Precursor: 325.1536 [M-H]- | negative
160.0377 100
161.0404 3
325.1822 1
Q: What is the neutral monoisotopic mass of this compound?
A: 326.1606
Q: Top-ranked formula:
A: C17H21F3N2O
Q: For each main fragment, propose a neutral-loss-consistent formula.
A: 160.0377 C7H5F3N-
Q: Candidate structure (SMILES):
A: Cc1nc(C(F)(F)F)ccc1C(=O)NC(C)C1CC2CCC1C2
Q: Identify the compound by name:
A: N-(1-{bicyclo[2.2.1]heptan-2-yl}ethyl)-2-methyl-6-(trifluoromethyl)pyridine-3-carboxamide
Q: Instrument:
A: Bruker timsTOF Pro 2
Q: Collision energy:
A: 40 eV
Q: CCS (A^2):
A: 187.8
